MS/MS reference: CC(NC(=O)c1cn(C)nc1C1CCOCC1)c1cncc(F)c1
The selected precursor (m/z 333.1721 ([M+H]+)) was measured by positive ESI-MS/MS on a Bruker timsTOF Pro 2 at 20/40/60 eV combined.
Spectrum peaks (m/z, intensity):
tall [>30%] | 147.0925 193.0986
medium [5-30%] | 106.0657 124.0563 132.0693 137.1082 149.0720 149.1081 163.0878 165.1032 175.0878 192.1141 303.1630 333.1732
short [<5%] | 95.0618
